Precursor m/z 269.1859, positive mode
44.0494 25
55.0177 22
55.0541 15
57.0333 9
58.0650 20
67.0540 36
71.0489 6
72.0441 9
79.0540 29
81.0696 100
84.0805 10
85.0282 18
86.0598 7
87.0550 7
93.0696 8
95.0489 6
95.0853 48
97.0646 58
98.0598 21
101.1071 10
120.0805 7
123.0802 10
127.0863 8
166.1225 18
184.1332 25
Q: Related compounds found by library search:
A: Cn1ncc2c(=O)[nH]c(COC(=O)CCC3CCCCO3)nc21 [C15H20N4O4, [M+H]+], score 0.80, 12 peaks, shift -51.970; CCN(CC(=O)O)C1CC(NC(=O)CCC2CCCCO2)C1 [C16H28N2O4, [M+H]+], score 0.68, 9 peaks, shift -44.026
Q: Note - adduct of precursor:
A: [M+H]+
Q: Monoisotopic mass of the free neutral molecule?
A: 268.1787
Q: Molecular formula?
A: C14H24N2O3
Q: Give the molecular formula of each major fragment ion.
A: 97.0646 C6H9O+, 95.0853 C7H11+, 81.0696 C6H9+
Q: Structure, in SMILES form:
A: N1CCN(C(=O)CCC2CCCCO2)C(CC)C1=O
Q: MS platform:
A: Orbitrap ID-X
Q: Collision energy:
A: 60% (normalized)
